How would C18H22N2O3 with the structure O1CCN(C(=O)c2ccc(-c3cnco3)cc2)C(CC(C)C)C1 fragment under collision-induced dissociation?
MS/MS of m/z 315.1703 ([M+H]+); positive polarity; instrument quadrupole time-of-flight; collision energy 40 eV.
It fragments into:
m/e, relative abundance %, ion
89.039, 11, C7H5+
116.050, 7, C8H6N+
117.034, 3, C8H5O+
144.045, 14, C9H6NO+
172.040, 100, C10H6NO2+
